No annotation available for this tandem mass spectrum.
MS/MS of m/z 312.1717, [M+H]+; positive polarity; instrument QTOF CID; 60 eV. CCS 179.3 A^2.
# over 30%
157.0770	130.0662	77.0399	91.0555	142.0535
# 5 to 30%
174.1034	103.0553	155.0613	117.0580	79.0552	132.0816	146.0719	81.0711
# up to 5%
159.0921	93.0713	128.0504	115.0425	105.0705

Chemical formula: C18H21N3O2. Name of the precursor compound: 1-(5-{6-oxaspiro[2.5]octan-1-yl}-1,2,4-oxadiazol-3-yl)-5,6,7,8-tetrahydroisoquinoline. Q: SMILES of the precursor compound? c1cc2c(c(-c3noc(C4CC45CCOCC5)n3)n1)CCCC2.
